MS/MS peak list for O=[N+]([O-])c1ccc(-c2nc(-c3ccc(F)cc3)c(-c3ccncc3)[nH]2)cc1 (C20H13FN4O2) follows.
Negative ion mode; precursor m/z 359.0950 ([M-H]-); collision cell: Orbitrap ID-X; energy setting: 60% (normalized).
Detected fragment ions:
299.0851=7
300.0933=32
301.1009=13
312.0933=16 C20H11FN3-
313.1010=100 C20H12FN3-
316.0885=2
327.0801=32 C20H10FN3O-
328.0879=78 C20H11FN3O-
329.0956=26 C20H12FN3O-
345.0909=7
359.0934=9 C20H12FN4O2-
